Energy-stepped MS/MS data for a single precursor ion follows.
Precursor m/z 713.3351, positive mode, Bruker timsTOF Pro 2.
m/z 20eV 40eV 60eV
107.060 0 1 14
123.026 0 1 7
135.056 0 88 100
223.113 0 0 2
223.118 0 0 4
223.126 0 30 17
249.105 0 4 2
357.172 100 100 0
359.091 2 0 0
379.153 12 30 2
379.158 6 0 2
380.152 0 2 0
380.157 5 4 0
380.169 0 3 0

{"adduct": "[2M+H]+", "fragments": "357.172 C19H22FN4O2+; 107.060 C6H7N2+", "formula": "C19H21FN4O2", "smiles": "O=C(c1ccc(F)cc1)N1CCCN(C(=O)c2c[nH]nc2C2CC2)CC1", "name": "1-(3-cyclopropyl-1H-pyrazole-4-carbonyl)-4-(4-fluorobenzoyl)-1,4-diazepane"}
